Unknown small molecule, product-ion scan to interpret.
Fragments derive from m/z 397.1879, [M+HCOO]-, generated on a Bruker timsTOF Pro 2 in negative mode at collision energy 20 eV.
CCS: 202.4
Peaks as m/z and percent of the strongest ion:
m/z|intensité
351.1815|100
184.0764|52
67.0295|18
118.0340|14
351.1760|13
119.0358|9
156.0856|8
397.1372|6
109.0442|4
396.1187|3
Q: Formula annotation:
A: C20H24N4O2
Q: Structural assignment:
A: O=C(NC1C2CCc3ccccc3C21)N1CCOC(Cn2cccn2)C1
